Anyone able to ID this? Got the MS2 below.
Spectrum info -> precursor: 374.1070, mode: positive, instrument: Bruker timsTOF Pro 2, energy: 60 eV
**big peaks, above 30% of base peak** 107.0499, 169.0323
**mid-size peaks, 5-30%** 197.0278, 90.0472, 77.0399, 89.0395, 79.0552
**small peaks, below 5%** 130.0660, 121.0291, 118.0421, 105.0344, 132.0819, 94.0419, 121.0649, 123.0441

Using [M+H]+, the arithmetic 374.1070 - 1.0073 gives 373.0997 Da for M.
Formula: C19H19NO5S, +3.6 ppm, RDBE 11 (one of 121 candidates at 10 ppm).
Sub-formulas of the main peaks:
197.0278 C9H9O3S+, loss of C10H11NO2
169.0323 C8H9O2S+, loss of C11H11NO3
130.0660 C9H8N+, loss of C10H12O5S
90.0472 C7H6+, loss of C12H14NO5S
89.0395 C7H5+, loss of C12H15NO5S
79.0552 C6H7+, loss of C13H13NO5S
77.0399 C6H5+, loss of C13H15NO5S; phenyl
Structural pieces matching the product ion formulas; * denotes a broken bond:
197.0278 *C(=O)c1cc(S(C)(=O)=O)ccc1C
169.0323 *c1cc(S(C)(=O)=O)ccc1C
130.0660 *C1Cc2ccccc2CN1*
79.0552 *c1ccccc1*
This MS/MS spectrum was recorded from Cc1ccc(S(C)(=O)=O)cc1C(=O)N1Cc2ccccc2CC1C(=O)O, which has the formula C19H19NO5S.
